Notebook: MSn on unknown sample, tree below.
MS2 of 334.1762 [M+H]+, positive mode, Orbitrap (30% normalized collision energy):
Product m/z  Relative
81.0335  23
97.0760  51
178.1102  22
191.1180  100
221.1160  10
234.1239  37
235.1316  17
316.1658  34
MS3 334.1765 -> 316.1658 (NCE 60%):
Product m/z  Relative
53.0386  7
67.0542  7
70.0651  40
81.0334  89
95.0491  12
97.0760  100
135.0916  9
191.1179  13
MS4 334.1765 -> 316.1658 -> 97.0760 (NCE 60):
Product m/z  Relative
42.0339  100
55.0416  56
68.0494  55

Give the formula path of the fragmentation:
C17H24N3O4+ -(H2O)-> C17H22N3O3+ -(C12H13NO3)-> C5H9N2+
Provide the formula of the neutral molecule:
C17H23N3O4
Assigned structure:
c1(C(O)CN2CCN(CC(=O)NCc3ccco3)CC2)ccco1
